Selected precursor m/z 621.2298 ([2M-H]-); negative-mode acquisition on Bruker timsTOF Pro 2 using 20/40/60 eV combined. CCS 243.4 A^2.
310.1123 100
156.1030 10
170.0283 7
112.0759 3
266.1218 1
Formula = C15H21NO4S
Precursor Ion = C30H41N2O8S2-
Name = 3-[3-(5-methyloxolan-2-yl)propanamido]-3-(thiophen-2-yl)propanoic acid
Smiles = CC1CCC(CCC(=O)NC(CC(=O)O)c2cccs2)O1
